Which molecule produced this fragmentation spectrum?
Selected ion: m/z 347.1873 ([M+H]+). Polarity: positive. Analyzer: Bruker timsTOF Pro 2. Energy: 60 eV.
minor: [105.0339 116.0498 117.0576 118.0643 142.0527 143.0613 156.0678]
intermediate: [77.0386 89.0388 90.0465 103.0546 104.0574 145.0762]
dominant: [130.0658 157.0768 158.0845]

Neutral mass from [M+H]+: 347.1873 - 1.0073 = 346.1800 Da.
Mass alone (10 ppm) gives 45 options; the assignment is C21H22N4O, error +1.9 ppm, RDBE 13.
Proposed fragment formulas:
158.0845 C10H10N2+, loss of C11H13N2O
157.0768 C10H9N2+, loss of C11H14N2O
130.0658 C9H8N+, loss of C12H15N3O
103.0546 C8H7+, loss of C13H16N4O
90.0465 C7H6+, loss of C14H17N4O
Interpreted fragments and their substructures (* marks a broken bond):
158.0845 *Cc1ccc(-n2ccnc2)cc1
157.0768 *Cc1ccc(-n2ccnc2)cc1
90.0465 *Cc1ccc(*)cc1
Solution: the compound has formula C21H22N4O and SMILES O=C(c1ccccc1)N1CCN(Cc2ccc(-n3ccnc3)cc2)CC1.
Remember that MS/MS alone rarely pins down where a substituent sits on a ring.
